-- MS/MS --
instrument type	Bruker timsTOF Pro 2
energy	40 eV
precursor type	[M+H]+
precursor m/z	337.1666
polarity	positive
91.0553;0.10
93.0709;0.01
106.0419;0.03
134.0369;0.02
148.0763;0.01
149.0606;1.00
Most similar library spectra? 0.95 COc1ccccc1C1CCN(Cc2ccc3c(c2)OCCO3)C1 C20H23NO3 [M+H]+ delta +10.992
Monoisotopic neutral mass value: 336.1586
Which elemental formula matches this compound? C19H20N4O2
Predicted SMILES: COc1ccc(C)cc1C(=O)NC(Cn1cncn1)c1ccccc1
